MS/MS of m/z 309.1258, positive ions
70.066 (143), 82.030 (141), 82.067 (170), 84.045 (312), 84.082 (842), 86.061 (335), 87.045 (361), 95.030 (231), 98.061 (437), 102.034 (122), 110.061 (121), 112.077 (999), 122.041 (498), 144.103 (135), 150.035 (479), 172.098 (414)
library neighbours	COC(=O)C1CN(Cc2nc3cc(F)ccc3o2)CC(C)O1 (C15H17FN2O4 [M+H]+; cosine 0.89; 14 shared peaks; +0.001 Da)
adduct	[M+H]+
formula	C15H17FN2O4
precursor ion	C15H18FN2O4+
smiles	COC(=O)C1CN(Cc2nc3ccc(F)cc3o2)CC(C)O1
instrument	Bruker timsTOF Pro 2
collision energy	60 eV
